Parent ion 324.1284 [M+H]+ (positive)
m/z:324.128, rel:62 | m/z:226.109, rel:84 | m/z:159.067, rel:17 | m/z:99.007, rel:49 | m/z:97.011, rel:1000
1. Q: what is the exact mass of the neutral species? 323.1205
2. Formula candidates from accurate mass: C17H17N5S (+2.0 ppm), C9H18F5N5S (+2.5 ppm), C9H21F3N3O4P (-3.3 ppm), C16H22ClN3S (-3.6 ppm), C14H13N9O (-9.8 ppm); 43 CHNOPSFCl formulas within 10 ppm
3. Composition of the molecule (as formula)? C17H17N5S
4. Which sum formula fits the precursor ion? C17H18N5S+
5. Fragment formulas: 226.109 C12H12N5+; 97.011 C5H5S+
6. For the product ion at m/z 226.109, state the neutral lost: C5H6S
7. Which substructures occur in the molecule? tertiary amine, nitrile, pyridine, piperazine, thiophene, imidazole
8. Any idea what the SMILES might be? N#Cc1c(N2CCN(Cc3cccs3)CC2)nc2ccccn12
9. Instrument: Bruker timsTOF Pro 2
10. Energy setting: 20/40/60 eV combined
11. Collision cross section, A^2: 178.5
